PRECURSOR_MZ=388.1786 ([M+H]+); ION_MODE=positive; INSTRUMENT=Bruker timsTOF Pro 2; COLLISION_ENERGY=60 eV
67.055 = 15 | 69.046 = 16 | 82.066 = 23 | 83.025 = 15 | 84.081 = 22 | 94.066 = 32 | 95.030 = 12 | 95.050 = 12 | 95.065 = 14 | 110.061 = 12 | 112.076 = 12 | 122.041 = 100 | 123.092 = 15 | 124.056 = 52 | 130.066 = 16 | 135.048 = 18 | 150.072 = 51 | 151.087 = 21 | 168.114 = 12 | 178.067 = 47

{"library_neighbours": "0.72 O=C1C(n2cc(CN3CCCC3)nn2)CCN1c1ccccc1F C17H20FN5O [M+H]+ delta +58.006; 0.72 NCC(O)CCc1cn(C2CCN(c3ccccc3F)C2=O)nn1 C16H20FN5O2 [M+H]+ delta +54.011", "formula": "C19H22FN5O3", "fragments": "178.067 C10H9FNO+; 151.087 C8H11N2O+; 150.072 C9H9FN+; 135.048 C8H6FN+; 124.056 C7H7FN+; 122.041 C7H5FN+; 84.081 C5H10N+; 82.066 C5H8N+", "diagnostic_ions": "84.081 = tetrahydropyridinium (piperidine type)", "name": "N-[1-(2-fluorophenyl)-2-oxopyrrolidin-3-yl]-4-(3-methyl-1,2,4-oxadiazol-5-yl)piperidine-1-carboxamide", "smiles": "Cc1noc(C2CCN(C(=O)NC3CCN(c4ccccc4F)C3=O)CC2)n1"}
